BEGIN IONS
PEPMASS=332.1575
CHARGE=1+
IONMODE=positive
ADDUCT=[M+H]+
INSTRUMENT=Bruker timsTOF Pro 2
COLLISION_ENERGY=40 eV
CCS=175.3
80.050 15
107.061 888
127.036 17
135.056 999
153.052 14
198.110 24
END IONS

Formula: C18H19F2N3O
Fragments: 135.056 C7H7N2O+
Rdbe: 10
Smiles: O=C(CCc1ncccn1)N1CCCCC1c1ccc(F)cc1F
